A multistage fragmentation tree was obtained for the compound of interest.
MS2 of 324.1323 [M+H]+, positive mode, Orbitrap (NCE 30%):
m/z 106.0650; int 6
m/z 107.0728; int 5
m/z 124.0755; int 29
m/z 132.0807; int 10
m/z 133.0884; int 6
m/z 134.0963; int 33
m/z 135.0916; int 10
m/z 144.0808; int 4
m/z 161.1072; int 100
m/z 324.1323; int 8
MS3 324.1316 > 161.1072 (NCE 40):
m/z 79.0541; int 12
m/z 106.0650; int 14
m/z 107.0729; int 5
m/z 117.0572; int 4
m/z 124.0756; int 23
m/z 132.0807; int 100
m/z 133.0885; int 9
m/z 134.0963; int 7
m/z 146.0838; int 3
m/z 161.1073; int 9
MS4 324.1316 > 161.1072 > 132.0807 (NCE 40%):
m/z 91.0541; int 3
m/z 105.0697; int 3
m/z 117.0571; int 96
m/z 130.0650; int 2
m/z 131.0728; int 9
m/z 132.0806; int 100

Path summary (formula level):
C16H17F3N3O+ -(C6H4F3NO)-> C10H13N2+ -(CH3N)-> C9H10N+
{"formula": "C16H16F3N3O", "smiles": "Cc1cccc(CN2CC(Oc3ccnc(C(F)(F)F)c3)C2)n1"}
